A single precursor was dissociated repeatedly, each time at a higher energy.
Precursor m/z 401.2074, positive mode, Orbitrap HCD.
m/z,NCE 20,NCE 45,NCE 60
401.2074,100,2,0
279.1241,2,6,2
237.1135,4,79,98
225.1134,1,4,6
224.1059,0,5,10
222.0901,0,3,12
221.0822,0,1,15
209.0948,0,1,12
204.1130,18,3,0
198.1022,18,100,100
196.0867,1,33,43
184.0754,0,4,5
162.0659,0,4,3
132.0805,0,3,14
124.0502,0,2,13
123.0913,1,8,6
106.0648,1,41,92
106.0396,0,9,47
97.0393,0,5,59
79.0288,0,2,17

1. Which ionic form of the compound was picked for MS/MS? [M+H]+
2. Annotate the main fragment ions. 237.1135 C14H13N4+, 221.0822 C13H9N4+, 209.0948 C13H11N3+, 196.0867 C12H10N3+, 106.0648 C7H8N+
3. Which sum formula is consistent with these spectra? C23H24N6O
4. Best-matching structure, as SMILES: Cc1ccc(-c2nc3cnccn3c2NCCC(=O)NC(C)c2ccccn2)cc1
